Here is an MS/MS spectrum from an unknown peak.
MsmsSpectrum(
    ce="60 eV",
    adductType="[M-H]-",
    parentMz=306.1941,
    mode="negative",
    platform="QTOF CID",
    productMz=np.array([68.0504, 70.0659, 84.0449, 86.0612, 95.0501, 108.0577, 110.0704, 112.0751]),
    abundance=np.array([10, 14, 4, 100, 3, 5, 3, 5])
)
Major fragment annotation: 112.0751 C6H10NO-, 108.0577 C5H6N3-, 86.0612 C4H8NO-, 70.0659 C4H8N-, 68.0504 C4H6N-
Write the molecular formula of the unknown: C15H25N5O2
Connectivity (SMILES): O=C(CCC)N1CCCN(C(=O)Nc2cc(C)nn2C)CC1
